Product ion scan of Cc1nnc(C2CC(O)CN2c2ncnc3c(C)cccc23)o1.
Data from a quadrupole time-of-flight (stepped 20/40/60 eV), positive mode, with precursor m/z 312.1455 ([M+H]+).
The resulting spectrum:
116.050: 26; 130.066: 94; 143.061: 114; 144.068: 58; 145.077: 74; 157.072: 55; 172.088: 184; 175.087: 38; 184.088: 32; 185.072: 226; 186.068: 93; 202.098: 161; 210.102: 42; 228.114: 120; 312.147: 999.
